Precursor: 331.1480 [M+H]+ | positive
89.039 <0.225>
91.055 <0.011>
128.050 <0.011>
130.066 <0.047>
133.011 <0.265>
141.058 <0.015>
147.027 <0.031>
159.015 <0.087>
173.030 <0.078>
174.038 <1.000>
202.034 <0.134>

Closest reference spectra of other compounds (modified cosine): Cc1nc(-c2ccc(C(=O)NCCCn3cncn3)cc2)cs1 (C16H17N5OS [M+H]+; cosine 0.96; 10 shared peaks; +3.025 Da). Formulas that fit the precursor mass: C18H22N2O2S (+1.6 ppm), C15H23FN2O3S (-1.9 ppm), C10H21ClF2N6O2 (+7.5 ppm); 57 CHNOPSFCl formulas within 10 ppm. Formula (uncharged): C18H22N2O2S. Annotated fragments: 202.034 C11H8NOS+; 174.038 C10H8NS+; 173.030 C10H7NS+; 159.015 C9H5NS+; 89.039 C7H5+. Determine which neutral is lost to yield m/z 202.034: C7H15NO. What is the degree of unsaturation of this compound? 9. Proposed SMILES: Cc1nc(-c2ccc(C(=O)N3CCCCCC3CO)cc2)cs1. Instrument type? Bruker timsTOF Pro 2. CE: 60 eV. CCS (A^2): 183.3.
